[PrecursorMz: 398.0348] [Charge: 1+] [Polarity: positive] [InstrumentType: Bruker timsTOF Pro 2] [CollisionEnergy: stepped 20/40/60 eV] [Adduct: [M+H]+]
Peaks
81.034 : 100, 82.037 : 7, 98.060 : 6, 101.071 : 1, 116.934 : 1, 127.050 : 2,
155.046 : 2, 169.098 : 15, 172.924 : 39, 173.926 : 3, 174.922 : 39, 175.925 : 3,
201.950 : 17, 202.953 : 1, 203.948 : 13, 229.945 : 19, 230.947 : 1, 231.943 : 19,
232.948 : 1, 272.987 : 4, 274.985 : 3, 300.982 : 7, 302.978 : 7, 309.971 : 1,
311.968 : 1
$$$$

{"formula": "C15H16BrN3O5", "smiles": "CC(NC(=O)CNC(=O)c1ccc(Br)o1)C(=O)NCc1ccco1"}
